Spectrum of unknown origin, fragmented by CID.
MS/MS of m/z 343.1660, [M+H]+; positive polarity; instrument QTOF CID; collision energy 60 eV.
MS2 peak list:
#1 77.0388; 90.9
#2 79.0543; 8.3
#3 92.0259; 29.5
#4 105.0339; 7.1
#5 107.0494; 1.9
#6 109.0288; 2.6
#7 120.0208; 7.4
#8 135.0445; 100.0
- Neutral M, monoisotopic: 342.1580
- Determine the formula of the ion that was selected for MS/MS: C19H23N2O4+
- Propose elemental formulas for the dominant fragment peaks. 135.0445 C8H7O2+; 120.0208 C7H4O2+; 105.0339 C7H5O+; 92.0259 C6H4O+; 79.0543 C6H7+; 77.0388 C6H5+
- What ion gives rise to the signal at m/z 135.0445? C8H7O2+
- Which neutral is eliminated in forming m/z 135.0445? C11H16N2O2
- Marker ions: 135.0445 = methylenedioxybenzyl or methoxybenzoyl; 105.0339 = benzoyl; 77.0388 = phenyl
- So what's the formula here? C19H22N2O4
- RDBE: 10
- Which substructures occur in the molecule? amide; methoxy; benzene ring; furan
- Structure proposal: COc1ccccc1C(=O)N1CCCN(C(=O)c2occc2C)CC1
